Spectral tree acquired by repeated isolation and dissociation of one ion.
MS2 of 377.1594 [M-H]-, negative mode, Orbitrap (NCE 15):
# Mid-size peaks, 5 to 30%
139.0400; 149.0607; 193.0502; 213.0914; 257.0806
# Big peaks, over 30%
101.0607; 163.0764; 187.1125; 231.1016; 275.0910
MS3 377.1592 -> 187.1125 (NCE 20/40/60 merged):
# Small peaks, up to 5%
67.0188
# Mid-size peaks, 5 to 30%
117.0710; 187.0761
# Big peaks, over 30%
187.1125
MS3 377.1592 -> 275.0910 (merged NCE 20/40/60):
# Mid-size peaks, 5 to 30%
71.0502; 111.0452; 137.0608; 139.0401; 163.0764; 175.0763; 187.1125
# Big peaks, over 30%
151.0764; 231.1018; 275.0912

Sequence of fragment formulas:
C20H25O7- -(C7H10O6)-> C13H15O-
C20H25O7- -(C5H10O2)-> C15H15O5-
MolecularFormula:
C20H26O7
Give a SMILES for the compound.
C=C1C(=O)OC2C1CC(=O)C(C)C(O)(C(=O)C=CC)C2OC(=O)C(C)CC
Has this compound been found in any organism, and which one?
Ratibida columnifera
